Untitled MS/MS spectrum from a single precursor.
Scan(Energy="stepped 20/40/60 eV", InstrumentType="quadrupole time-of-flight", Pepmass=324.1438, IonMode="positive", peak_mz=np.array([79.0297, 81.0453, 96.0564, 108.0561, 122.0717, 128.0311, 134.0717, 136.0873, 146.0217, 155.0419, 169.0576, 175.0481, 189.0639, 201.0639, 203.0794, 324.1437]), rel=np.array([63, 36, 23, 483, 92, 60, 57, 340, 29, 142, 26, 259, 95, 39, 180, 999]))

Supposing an [M+H]+ ion, M works out to 324.1438 - 1.0073 = 323.1365 Da.
Exam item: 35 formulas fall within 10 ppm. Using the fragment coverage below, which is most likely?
C12H17F4N5O -1.2 ppm, 96%
C10H22N5O5P +2.1 ppm, 94%
C15H16F3N5 +2.3 ppm, 96%
C9H18FN7O5 +3.6 ppm, 88%
C12H20F3N5S -8.1 ppm, 96%
Tie-break: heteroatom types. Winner C15H16F3N5 (+2.3 ppm, RDBE 9); runner-up C12H17F4N5O needs more element kinds.
Fragment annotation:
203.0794 C9H10F3N2+, loss of C6H7N3
189.0639 C8H8F3N2+, loss of C7H9N3
175.0481 C7H6F3N2+, loss of C8H11N3
155.0419 C7H5F2N2+, loss of C8H12FN3
136.0873 C7H10N3+, loss of C8H7F3N2
128.0311 C6H4F2N+, loss of C9H13FN4
122.0717 C6H8N3+, loss of C9H9F3N2
108.0561 C5H6N3+, loss of C10H11F3N2
79.0297 C4H3N2+, loss of C11H14F3N3
Bond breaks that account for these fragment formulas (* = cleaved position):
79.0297 *c1ncccn1
The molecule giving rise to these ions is FC(F)(F)c1cccc(N2CCCN(c3ncccn3)CC2)n1 (C15H16F3N5).
